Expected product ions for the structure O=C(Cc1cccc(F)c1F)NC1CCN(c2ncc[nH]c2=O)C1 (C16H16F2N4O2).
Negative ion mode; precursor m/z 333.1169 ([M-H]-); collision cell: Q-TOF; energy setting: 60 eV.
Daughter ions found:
(81.0343,8)[C5H5O-] (82.0179,3) (83.0259,8) (87.0237,6)[C7H3-] (107.0306,39)[C7H4F-] (109.0298,31) (122.0356,3)[C5H4N3O-] (124.0516,8)[C5H6N3O-] (127.0365,100)[C7H5F2-] (136.0513,8)[C6H6N3O-] (150.0358,11)[C8H5FNO-] (151.0625,4)[C6H7N4O-] (153.0157,4)[C8H3F2O-] (162.0677,11)[C8H8N3O-] (179.0943,81)[C8H11N4O-]
CCS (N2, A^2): 171.5
